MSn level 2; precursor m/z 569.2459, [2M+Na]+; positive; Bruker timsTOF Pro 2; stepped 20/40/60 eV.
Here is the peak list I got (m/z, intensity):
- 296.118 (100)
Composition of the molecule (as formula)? C15H16FN3O
